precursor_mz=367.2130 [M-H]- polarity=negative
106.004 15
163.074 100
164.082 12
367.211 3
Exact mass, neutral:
368.2212
Predicted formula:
C21H28N4O2
Assign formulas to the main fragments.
164.082 C8H10N3O-, 163.074 C8H9N3O-, 106.004 C4N3O-
Detected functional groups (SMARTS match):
tertiary amine; nitrile; benzene ring; morpholine
Candidate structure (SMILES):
Cc1ccc(C(CNc2oc(C(C)(C)C)nc2C#N)N2CCOCC2)cc1
Putative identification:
2-tert-butyl-5-{[2-(4-methylphenyl)-2-(morpholin-4-yl)ethyl]amino}-1,3-oxazole-4-carbonitrile
Which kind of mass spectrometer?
Orbitrap ID-X
Which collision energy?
30% (normalized)
